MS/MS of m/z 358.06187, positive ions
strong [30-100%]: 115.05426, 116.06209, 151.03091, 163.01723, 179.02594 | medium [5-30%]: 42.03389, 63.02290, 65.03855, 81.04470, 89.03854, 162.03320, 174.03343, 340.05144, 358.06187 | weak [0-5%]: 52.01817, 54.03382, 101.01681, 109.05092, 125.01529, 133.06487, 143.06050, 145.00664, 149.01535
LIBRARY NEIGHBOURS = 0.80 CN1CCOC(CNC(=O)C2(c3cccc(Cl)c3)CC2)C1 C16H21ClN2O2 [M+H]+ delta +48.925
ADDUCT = [M+H]+
CANDIDATE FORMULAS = C20H8FN3O3 (-1.1 ppm), C14H16ClN3O4S (-1.2 ppm), C14H9FN7O2P (+1.8 ppm), C15H17ClFN3S2 (+2.7 ppm), C13H13F2N5OS2 (+4.6 ppm); 68 CHNOPSFCl formulas within 5 ppm
FORMULA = C14H16ClN3O4S
GROUPS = carboxylic acid; sulfonamide; benzene ring; imidazole; aryl chloride
SMILES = c1(Cl)ccccc1CC(CNS(=O)(=O)c1cn(C)cn1)C(=O)O
INSTRUMENT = Orbitrap ID-X, MSn scans merged into one pseudo-MS2
COLLISION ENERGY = NCE 15/20/30/40/60 merged
